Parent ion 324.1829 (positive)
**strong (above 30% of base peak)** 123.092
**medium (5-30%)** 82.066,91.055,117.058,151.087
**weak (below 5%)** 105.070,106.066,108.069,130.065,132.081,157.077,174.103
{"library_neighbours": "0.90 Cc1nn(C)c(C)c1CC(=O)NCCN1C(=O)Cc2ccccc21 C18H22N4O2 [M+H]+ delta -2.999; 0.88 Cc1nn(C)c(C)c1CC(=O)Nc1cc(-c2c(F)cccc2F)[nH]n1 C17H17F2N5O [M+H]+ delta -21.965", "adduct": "[M+H]+", "candidate_formulas": "C15H22FN5O2 (-0.4 ppm), C18H21N5O (+3.1 ppm), C18H29NS2 (+4.6 ppm), C17H25NO5 (+7.3 ppm), C12H26ClN5O3 (+9.9 ppm); 21 CHNOPSFCl formulas within 10 ppm", "formula": "C18H21N5O", "name": "N-[3-(2-methylphenyl)-1H-pyrazol-5-yl]-2-(1,3,5-trimethyl-1H-pyrazol-4-yl)acetamide", "smiles": "Cc1ccccc1-c1cc(NC(=O)Cc2c(C)nn(C)c2C)[nH]n1", "instrument": "Bruker timsTOF Pro 2", "collision_energy": "60 eV", "ccs": "187.9"}
